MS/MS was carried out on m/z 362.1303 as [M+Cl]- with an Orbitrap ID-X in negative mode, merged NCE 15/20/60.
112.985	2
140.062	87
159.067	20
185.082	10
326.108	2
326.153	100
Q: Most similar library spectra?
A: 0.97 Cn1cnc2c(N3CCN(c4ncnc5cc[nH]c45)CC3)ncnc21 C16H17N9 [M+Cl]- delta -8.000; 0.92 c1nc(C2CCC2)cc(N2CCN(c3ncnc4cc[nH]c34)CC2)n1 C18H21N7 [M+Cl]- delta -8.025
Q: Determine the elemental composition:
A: C16H18FN7
Q: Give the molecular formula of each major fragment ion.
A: 326.153 C16H17FN7-, 185.082 C10H9N4-
Q: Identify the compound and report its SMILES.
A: c12cc[nH]c1c(N1CCN(c3ncnc(CC)c3F)CC1)ncn2
